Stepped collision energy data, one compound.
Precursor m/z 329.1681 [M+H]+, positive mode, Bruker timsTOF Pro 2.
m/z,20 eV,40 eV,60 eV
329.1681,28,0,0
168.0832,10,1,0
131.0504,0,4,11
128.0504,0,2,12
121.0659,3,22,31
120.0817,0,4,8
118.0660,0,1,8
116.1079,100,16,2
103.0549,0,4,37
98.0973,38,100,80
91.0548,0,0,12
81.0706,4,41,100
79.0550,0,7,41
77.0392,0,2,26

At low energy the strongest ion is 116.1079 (C6H14NO+), but at high energy 81.0706 (C6H9+) outgrows it.
Note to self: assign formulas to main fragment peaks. 116.1079 C6H14NO+, 98.0973 C6H12N+, 81.0706 C6H9+. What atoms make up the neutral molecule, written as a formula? C16H22F2N2O3. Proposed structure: c1ccc(CCNC(=O)NC2CCCCC2O)c(OC(F)F)c1.
